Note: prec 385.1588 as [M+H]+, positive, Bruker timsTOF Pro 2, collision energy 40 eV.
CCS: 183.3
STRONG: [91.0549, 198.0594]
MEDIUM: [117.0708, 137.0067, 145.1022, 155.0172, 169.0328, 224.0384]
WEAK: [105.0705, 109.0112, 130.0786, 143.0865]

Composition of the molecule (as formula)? C21H24N2O3S
Translate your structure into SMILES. C1CN(C(=O)NC(Cc2ccccc2)C2CC2)Cc2ccccc2S1(=O)=O
